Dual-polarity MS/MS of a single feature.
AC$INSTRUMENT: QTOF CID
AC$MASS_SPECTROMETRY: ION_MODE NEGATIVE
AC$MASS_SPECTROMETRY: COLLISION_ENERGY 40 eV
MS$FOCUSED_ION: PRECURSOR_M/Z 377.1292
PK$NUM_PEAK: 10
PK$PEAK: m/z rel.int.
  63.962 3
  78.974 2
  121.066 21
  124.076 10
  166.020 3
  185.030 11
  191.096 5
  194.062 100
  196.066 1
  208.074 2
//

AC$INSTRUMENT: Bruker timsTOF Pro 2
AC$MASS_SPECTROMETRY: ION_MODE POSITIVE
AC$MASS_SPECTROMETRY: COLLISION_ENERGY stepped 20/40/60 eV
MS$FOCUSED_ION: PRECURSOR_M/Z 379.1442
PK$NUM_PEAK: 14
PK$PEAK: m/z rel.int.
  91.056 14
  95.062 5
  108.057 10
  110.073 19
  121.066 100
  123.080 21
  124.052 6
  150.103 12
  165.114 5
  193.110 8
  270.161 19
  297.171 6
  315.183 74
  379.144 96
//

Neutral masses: 378.1365 from 377.1292 as [M-H]-; 378.1369 from 379.1442 as [M+H]+.
formula: C17H22N4O4S
fragments: from the [M-H]- precursor, 121.066 C8H9O-
smiles: COc1cccc(CS(=O)(=O)NC2CCCN(c3ccnn3C)C2=O)c1
